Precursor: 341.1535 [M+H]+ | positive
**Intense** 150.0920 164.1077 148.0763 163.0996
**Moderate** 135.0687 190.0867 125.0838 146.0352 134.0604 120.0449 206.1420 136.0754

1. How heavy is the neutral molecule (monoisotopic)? 340.1457
2. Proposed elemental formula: C16H24N2O4S
3. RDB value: 6
4. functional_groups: amide; sulfone; aniline nitrogen; benzene ring; piperazine
5. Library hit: 1-[4-(2-ethoxyphenyl)piperazin-1-yl]-2-methanesulfonylpropan-1-one
6. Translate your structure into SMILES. CCOc1ccccc1N1CCN(C(=O)C(C)S(C)(=O)=O)CC1
7. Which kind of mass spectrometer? Bruker timsTOF Pro 2
8. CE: 40 eV
9. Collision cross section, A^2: 176.7
